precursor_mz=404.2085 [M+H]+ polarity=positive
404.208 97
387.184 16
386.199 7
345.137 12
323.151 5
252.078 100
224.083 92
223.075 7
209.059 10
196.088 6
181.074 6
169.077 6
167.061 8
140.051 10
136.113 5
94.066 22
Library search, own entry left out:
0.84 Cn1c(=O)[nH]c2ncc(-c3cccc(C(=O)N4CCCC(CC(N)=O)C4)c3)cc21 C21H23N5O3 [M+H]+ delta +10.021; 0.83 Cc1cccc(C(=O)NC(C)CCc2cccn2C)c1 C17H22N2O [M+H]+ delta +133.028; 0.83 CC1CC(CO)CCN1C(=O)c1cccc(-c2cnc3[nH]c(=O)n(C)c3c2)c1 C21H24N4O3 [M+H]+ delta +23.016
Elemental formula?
C23H25N5O2
Label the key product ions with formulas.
252.078 C14H10N3O2+, 224.083 C13H10N3O+, 94.066 C6H8N+
RDBE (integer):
14
In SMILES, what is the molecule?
CC(CCc1cccn1C)NC(=O)c1cccc(-c2cnc3[nH]c(=O)n(C)c3c2)c1
Instrument:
Bruker timsTOF Pro 2
Which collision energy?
20/40/60 eV combined
Collision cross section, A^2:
209.1
